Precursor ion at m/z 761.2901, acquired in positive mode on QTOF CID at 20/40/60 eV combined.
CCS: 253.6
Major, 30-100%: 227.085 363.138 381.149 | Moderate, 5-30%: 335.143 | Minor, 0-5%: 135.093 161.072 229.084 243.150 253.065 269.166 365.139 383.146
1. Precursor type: [2M+H]+
2. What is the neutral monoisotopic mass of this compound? 380.1406
3. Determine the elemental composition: C18H24N2O5S
4. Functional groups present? carboxylic acid; amide; aniline nitrogen; sulfonamide; benzene ring
5. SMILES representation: Cc1ccc(NC(=O)C2CCCC(C(=O)O)C2)cc1N1CCCS1(=O)=O
